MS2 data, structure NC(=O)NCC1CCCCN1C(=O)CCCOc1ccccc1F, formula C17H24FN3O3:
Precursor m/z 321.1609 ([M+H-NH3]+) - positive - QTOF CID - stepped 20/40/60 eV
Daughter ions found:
S (over 30%):
141.1031 [C7H13N2O+], 209.1292
M (5 to 30%):
181.0669 [C10H10FO2+], 321.1609 [C17H22FN2O3+], 81.0703 [C6H9+], 82.0294, 125.0408 [C7H6FO+], 69.0342 [C4H5O+], 79.0545 [C6H7+], 165.1388 [C10H17N2+], 96.0809 [C6H10N+], 98.0976 [C6H12N+]
W (up to 5%):
77.0393, 86.0604 [C4H8NO+], 139.0556 [C8H8FO+], 95.0307 [C6H4F+], 124.0759 [C7H10NO+]
Collision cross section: 173.2
